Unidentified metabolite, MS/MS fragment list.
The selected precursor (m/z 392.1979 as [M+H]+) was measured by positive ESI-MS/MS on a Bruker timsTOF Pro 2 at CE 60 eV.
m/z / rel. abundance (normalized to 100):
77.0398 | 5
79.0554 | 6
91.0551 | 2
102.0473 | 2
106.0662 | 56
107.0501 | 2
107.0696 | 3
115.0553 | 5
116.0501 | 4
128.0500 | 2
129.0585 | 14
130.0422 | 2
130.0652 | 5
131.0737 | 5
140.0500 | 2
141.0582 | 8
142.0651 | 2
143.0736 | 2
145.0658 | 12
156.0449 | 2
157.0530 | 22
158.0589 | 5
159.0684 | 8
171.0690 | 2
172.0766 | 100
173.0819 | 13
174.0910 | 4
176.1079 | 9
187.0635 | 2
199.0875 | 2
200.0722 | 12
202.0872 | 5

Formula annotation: C23H25N3O3. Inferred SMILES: CCCC(=O)Nc1cccc(CNC(=O)c2cc3ccc(OC)cc3nc2C)c1.
